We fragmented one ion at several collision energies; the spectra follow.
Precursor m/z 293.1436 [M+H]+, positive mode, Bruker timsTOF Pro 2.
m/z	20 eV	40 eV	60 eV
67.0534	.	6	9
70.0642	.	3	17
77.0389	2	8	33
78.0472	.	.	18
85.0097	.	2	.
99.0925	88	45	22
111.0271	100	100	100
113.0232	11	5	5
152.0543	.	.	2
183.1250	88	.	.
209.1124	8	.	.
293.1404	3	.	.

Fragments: 183.1250 C8H15N4O+; 111.0271 C6H7S+; 99.0925 C5H11N2+; 78.0472 C6H6+; 70.0642 C4H8N+
Formula: C14H20N4OS
Smiles: c1(C)nnc(CN2CCN(C(C)c3ccsc3)CC2)o1
